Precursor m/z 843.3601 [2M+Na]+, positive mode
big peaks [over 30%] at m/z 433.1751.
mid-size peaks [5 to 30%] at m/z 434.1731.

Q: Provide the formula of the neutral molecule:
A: C23H26N2O5
Q: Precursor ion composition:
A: C46H52N4NaO10+
Q: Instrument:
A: Bruker timsTOF Pro 2
Q: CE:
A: 40 eV
Q: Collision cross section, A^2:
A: 271.9
